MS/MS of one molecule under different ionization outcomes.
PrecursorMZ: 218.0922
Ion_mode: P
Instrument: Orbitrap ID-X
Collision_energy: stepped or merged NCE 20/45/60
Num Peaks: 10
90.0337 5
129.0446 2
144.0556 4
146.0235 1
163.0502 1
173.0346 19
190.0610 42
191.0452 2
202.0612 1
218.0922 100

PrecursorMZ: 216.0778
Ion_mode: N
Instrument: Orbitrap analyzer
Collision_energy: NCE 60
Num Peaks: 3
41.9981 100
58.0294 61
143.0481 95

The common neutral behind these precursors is 217.0849 from 218.0922 as [M+H]+; 217.0851 from 216.0778 as [M-H]-.
1. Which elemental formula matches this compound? C11H11N3O2
2. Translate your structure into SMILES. OC(=O)c1ccc2c(NCC)ncnc2c1
